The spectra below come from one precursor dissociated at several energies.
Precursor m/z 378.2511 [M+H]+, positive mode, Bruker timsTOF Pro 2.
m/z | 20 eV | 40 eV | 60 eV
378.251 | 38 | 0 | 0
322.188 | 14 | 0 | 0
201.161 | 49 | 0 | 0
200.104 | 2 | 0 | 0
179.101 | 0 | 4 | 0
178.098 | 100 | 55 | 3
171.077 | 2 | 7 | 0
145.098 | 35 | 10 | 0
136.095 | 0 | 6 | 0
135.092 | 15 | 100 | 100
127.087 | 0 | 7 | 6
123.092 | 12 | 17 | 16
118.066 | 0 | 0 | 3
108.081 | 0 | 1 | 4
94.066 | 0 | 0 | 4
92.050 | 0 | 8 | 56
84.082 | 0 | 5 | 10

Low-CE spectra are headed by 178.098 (C9H12N3O+); high-CE spectra are headed by 135.092 (C8H11N2+).
Fragments: 322.188 C15H24N5O3+; 201.161 C10H21N2O2+; 178.098 C9H12N3O+; 145.098 C6H13N2O2+; 135.092 C8H11N2+; 123.092 C7H11N2+; 92.050 C6H6N+
Formula: C19H31N5O3
Smiles: CN(C)c1ncccc1CNC(=O)N1CCCC(NC(=O)OC(C)(C)C)C1
